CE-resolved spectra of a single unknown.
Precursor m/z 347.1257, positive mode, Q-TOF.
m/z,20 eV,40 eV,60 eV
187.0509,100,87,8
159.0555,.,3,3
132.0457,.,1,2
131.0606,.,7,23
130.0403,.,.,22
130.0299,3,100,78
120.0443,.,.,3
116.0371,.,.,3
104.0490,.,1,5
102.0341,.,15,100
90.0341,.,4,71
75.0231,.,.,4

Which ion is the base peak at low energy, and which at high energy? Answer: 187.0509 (C10H7N2O2+) and 102.0341 (C7H4N+), respectively.
{"adduct": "[M+H]+", "fragments": "187.0509 C10H7N2O2+; 131.0606 C8H7N2+; 130.0299 C8H4NO+; 102.0341 C7H4N+; 90.0341 C6H4N+", "formula": "C18H14N6O2", "smiles": "Cc1noc(-c2ccccc2C(=O)Nc2cccc(-c3nnc[nH]3)c2)n1"}
